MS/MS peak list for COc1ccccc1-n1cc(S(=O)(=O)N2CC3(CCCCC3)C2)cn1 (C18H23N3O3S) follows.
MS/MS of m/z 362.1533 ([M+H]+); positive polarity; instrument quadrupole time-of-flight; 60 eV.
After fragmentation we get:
{77.039, 0.39},
{91.055, 0.31},
{115.055, 0.35},
{120.045, 1.00},
{130.051, 0.42},
{134.061, 0.62},
{142.053, 0.29},
{145.077, 0.33},
{158.049, 0.99},
{159.056, 0.55},
{160.065, 0.30},
{174.080, 1.00}
CCS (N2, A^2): 193.3
